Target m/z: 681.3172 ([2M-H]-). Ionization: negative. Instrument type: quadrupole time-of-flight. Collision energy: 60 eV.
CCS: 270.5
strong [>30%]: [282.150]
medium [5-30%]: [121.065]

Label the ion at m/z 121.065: C8H9O-
Which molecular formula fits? C20H23NO4
Structure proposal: CCc1cccc(C)c1NC(=O)c1cc(C)c(OCC(=O)O)c(C)c1
